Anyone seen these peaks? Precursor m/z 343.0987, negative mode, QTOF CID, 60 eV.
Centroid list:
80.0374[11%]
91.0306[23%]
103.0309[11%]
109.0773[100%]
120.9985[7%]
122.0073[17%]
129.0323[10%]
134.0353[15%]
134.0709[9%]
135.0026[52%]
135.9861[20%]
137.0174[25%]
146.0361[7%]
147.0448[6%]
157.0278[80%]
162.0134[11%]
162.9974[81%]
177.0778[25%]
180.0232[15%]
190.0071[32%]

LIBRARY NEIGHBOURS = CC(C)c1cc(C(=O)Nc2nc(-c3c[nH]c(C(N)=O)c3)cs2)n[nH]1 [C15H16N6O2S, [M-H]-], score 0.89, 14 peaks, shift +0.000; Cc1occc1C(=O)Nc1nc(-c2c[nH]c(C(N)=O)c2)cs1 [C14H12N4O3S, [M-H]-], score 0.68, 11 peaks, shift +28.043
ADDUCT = [M-H]-
CANDIDATE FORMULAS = C9H15F3N6O5 (+1.1 ppm), C15H16N6O2S (+1.3 ppm), C14H20N2O6S (+5.1 ppm), C9H18ClF5N4O2 (+6.2 ppm), C19H18ClFN2O (-9.3 ppm); 92 CHNOPSFCl formulas within 10 ppm
FORMULA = C15H16N6O2S
RDBE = 11
SMILES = CCCc1cc(C(=O)Nc2nc(-c3c[nH]c(C(N)=O)c3)cs2)[nH]n1
